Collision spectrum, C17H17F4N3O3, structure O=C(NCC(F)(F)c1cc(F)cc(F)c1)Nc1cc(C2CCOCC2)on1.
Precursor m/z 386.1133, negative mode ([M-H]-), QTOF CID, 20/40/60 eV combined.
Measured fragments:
Peak,peak_mz,Relative intensity
1,172.0379,100
2,145.0259,12
3,198.0145,12
4,366.1114,11
5,132.0249,9
6,152.0744,7
7,386.1126,6
